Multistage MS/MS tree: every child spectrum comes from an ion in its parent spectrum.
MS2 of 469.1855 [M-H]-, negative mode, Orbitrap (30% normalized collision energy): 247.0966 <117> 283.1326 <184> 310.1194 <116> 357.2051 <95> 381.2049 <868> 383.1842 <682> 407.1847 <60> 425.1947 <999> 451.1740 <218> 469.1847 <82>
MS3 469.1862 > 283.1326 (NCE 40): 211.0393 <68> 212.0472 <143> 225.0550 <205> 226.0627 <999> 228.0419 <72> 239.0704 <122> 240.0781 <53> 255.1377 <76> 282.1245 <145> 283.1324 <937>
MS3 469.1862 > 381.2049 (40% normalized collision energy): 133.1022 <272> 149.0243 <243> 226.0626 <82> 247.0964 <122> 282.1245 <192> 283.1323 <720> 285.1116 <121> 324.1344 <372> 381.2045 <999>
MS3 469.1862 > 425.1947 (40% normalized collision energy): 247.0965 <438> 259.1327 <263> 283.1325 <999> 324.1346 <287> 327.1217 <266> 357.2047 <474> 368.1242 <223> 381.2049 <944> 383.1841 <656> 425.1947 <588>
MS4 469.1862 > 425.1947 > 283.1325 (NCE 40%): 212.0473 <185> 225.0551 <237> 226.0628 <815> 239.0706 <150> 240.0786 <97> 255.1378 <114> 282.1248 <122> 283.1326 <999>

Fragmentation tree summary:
C26H29O8- -(C8H10O5)-> C18H19O3-
C26H29O8- -(C2O4)-> C24H29O4-
C26H29O8- -(CO2)-> C25H29O6- -(C7H10O3)-> C18H19O3-
FORMULA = C26H30O8
CLASS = Depsides and depsidones
NP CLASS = Polyketides > Aromatic polyketides
NAME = Physodic acid
SMILES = CCCCCC(=O)Cc1cc(O)cc2c1C(=O)Oc1cc(O)c(C(=O)O)c(CCCCC)c1O2
MAIN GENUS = Hypogymnia
